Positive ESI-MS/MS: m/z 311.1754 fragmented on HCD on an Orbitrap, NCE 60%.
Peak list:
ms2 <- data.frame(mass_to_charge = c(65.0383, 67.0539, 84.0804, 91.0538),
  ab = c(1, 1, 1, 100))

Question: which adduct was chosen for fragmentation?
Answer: [M+H]+
Question: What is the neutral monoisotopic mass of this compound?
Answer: 310.1681
Question: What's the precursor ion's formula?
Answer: C19H23N2O2+
Question: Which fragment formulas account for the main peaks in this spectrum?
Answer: 91.0538 C7H7+
Question: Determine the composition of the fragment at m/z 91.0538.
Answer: C7H7+
Question: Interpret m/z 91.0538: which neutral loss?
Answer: C12H16N2O2
Question: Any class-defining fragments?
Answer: 91.0538 = benzyl/tropylium
Question: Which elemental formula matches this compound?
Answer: C19H22N2O2
Question: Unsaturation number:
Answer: 10
Question: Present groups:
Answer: amide, primary amine, benzene ring
Question: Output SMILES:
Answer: NC1(CNC(=O)c2ccc(OCc3ccccc3)cc2)CCC1
